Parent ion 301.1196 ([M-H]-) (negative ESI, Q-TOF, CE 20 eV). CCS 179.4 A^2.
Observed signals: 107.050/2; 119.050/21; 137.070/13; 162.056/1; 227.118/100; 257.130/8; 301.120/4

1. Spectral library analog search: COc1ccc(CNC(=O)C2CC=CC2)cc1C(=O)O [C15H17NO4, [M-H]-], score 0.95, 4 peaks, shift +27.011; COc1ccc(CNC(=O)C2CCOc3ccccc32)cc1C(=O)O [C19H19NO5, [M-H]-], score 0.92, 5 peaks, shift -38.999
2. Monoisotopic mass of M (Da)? 302.1267
3. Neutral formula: C16H18N2O4
4. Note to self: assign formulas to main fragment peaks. 257.130 C15H17N2O2-; 227.118 C14H15N2O-; 137.070 C7H9N2O-; 119.050 C8H7O-
5. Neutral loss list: CO2 (carbon dioxide) to 257.130
6. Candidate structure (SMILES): COc1ccc(CNC(=O)C2(C#N)CCCC2)cc1C(=O)O
